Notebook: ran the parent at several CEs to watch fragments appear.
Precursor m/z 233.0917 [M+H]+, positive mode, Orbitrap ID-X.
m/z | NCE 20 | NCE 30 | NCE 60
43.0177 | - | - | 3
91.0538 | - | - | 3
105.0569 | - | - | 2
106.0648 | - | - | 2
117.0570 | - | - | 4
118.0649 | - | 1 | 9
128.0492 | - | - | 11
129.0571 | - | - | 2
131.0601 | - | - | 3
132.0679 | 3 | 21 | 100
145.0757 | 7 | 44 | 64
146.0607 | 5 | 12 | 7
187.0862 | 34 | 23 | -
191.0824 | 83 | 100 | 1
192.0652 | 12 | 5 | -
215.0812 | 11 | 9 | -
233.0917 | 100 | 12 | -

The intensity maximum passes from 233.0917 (C12H13N2O3+) at low energy to 132.0679 (C8H8N2+) at high energy.
{"fragments": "215.0812 C12H11N2O2+, 191.0824 C10H11N2O2+, 187.0862 C11H11N2O+, 146.0607 C9H8NO+, 145.0757 C9H9N2+, 132.0679 C8H8N2+, 128.0492 C9H6N+", "formula": "C12H12N2O3", "smiles": "C(=O)(O)Cn1ccc2c(NC(C)=O)cccc21"}
